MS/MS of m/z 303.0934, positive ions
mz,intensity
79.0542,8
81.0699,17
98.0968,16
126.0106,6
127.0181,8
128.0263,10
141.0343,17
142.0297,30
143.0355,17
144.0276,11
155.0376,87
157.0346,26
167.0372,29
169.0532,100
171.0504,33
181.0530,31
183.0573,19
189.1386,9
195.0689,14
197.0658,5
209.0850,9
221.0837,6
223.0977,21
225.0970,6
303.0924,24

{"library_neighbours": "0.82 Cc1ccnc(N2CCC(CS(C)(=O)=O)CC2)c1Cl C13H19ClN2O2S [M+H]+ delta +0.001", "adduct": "[M+H]+", "candidate_formulas": "C13H19ClN2O2S (+1.8 ppm), C19H14N2S (-5.4 ppm), C9H19ClN2O7 (-6.5 ppm), C15H20Cl2O2 (+6.9 ppm); 55 CHNOPSFCl formulas within 10 ppm", "formula": "C13H19ClN2O2S", "fragments": "223.0977 C12H16ClN2+, 195.0689 C10H12ClN2+, 181.0530 C9H10ClN2+, 169.0532 C8H10ClN2+, 167.0372 C8H8ClN2+, 155.0376 C7H8ClN2+, 98.0968 C6H12N+, 81.0699 C6H9+", "smiles": "Cc1ccnc(N2CCCC(CS(C)(=O)=O)C2)c1Cl", "instrument": "Bruker timsTOF Pro 2", "collision_energy": "40 eV", "ccs": "161.7"}
